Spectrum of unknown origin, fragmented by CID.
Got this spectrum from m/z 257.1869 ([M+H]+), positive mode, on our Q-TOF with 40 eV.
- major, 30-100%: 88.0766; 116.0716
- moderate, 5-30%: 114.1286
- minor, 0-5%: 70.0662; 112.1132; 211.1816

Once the [M+H]+ adduct is accounted for, M = 257.1869 - 1.0073 = 256.1796 Da.
3 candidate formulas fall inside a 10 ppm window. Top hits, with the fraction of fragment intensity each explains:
C13H24N2O3 +3.6 ppm, 100%
C11H21FN6 -6.0 ppm, 7%
C13H24F4 -7.0 ppm, 0%
m/z 88.0766 cannot arise from C11H21FN6, but from C13H24N2O3 it is readily C4H10NO+.
The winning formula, C13H24N2O3, shows a +3.6 ppm deviation and RDBE 3.
Observed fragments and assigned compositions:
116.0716 C5H10NO2+, loss of C8H15NO
114.1286 C7H16N+, loss of C6H9NO3
88.0766 C4H10NO+, loss of C9H15NO2
These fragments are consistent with 2-{[2-(2-ethylpiperidin-1-yl)-2-oxoethyl](methyl)amino}propanoic acid, C13H24N2O3 (CCC1CCCCN1C(=O)CN(C)C(C)C(=O)O).
